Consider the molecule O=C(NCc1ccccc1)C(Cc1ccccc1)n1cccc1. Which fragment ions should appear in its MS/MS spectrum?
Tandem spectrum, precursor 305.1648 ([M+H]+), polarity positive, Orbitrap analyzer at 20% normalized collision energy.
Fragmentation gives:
strong (>30%): 91.0540 [C7H7+] 170.0965 [C12H12N+] 260.1436 305.1650 [C20H21N2O+]
medium (5-30%): 168.0809 [C12H10N+]
weak (<5%): 80.0492 [C5H6N+] 107.0490 [C7H7O+] 181.1011
